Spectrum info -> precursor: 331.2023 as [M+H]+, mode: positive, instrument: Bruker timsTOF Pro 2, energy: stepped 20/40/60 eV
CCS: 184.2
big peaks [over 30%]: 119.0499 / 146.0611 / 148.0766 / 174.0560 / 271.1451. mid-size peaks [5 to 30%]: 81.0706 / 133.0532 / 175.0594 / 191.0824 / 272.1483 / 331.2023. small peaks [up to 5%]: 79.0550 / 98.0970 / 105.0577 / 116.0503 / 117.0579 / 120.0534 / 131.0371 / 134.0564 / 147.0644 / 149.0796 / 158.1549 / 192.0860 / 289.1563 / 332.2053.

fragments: 271.1451 C16H19N2O2+, 174.0560 C10H8NO2+, 148.0766 C9H10NO+, 146.0611 C9H8NO+, 133.0532 C8H7NO+
formula: C19H26N2O3
rdbe: 8
groups: amide; methoxy; benzene ring; indole
smiles: COc1ccc2[nH]c(C(=O)NC3CCC(OC(C)C)CC3)cc2c1
name: 5-methoxy-N-[4-(propan-2-yloxy)cyclohexyl]-1H-indole-2-carboxamide
